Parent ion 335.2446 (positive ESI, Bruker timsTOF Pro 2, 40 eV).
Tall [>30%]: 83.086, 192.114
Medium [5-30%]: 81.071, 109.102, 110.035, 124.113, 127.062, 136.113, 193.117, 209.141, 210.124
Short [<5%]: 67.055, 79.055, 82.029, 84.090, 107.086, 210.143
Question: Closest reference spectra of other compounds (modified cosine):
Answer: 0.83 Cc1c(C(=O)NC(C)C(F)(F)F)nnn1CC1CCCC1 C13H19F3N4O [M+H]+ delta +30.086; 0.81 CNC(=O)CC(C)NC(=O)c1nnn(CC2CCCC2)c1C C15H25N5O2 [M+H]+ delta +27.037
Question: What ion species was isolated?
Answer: [M+H]+
Question: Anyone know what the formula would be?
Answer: C18H30N4O2
Question: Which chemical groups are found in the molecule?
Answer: amide, alcohol
Question: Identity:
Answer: 1-(cyclopentylmethyl)-N-(1-cyclopropyl-3-hydroxy-2,2-dimethylpropyl)-5-methyl-1H-1,2,3-triazole-4-carboxamide
Question: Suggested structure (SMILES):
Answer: Cc1c(C(=O)NC(C2CC2)C(C)(C)CO)nnn1CC1CCCC1
